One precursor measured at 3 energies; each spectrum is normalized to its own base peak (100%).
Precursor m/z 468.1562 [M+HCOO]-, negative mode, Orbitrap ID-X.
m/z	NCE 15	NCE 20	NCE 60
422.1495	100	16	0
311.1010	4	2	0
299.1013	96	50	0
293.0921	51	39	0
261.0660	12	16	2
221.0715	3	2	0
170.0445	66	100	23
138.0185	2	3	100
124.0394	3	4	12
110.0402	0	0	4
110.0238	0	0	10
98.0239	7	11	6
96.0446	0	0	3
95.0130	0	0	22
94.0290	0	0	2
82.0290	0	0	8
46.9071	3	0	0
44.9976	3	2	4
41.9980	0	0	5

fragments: 422.1495 C23H21FN3O4-; 293.0921 C17H13N2O3-; 170.0445 C7H8NO4-; 124.0394 C6H6NO2-; 110.0238 C5H4NO2-; 98.0239 C4H4NO2-; 95.0130 C5H3O2-
formula: C23H22FN3O4
class: Organic acids and derivatives > Peptidomimetics > Hybrid peptides
smiles: COC(=O)C(Cc1c[nH]c2ccccc12)NC(=O)C1CC(=O)N(c2ccccc2F)C1
name: EiM08-09419
